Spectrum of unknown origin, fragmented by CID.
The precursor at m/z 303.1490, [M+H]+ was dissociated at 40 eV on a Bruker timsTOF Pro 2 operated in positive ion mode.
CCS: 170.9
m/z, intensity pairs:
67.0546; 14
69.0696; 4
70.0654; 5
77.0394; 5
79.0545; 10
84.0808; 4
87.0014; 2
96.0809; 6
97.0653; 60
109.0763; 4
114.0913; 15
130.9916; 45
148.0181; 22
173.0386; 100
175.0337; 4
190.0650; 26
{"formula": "C12H22N4O3S", "smiles": "CC(C)n1cnc(S(=O)(=O)NC2(CN)CCOCC2)c1"}
